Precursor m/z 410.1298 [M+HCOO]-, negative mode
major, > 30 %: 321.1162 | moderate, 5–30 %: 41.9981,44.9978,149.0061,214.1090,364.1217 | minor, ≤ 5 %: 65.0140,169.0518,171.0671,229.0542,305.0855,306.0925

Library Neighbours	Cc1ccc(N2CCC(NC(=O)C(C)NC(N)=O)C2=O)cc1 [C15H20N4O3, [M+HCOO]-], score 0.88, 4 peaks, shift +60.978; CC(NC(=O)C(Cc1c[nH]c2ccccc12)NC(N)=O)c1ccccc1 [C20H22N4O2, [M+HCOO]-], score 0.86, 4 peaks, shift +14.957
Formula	C19H19N5OS
Precursor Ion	C20H20N5O3S-
Fragments	305.0855 C17H13N4S-, 149.0061 C8H5OS-, 41.9981 CNO-
Diagnostic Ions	41.9981 = cyanate
Smiles	CCc1c(C#N)c(SC(C(N)=O)c2ccccc2)nc(N(C)C)c1C#N
Instrument	Orbitrap ID-X
Collision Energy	merged NCE 15/20/60
